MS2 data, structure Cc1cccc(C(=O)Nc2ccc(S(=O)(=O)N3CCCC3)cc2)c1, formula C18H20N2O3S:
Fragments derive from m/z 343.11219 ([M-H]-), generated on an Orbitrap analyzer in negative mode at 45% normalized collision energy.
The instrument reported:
HIGH, over 30% at m/z 122.02410,209.08353 [C14H11NO-].
MID, 5 to 30% at m/z 225.07862,343.11116 [C18H19N2O3S-].
